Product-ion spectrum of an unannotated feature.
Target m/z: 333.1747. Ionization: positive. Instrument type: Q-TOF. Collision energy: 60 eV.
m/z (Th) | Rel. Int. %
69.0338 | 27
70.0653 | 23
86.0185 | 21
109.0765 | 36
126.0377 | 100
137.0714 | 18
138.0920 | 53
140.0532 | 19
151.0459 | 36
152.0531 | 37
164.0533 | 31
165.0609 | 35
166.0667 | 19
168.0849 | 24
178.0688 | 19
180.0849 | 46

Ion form [M+H]+; neutral M computed as 333.1747 - 1.0073 = 332.1674.
37 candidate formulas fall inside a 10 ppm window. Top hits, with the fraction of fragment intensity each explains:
C17H24N4OS +1.0 ppm, 100%
C14H25FN4O2S -2.4 ppm, 100%
C15H29N2O2PS -4.0 ppm, 96%
C13H24N4O6 -6.5 ppm, 93%
Coverage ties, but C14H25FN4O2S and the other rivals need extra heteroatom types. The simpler C17H24N4OS is right (+1.0 ppm; RDBE 8).
Assign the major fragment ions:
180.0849 C10H14NS+, loss of C7H11N3O
165.0609 C9H11NS+, loss of C8H14N3O
164.0533 C9H10NS+, loss of C8H15N3O
152.0531 C8H10NS+, loss of C9H15N3O
151.0459 C8H9NS+, loss of C9H16N3O
138.0920 C8H12NO+, loss of C9H13N3S
126.0377 C6H8NS+, loss of C11H17N3O
109.0765 C6H9N2+, loss of C11H16N2OS
69.0338 C4H5O+, loss of C13H20N4S
Formula C17H24N4OS - structure C1(c2nc(C)c(C)s2)CCCN(C(=O)CCCn2cccn2)C1.
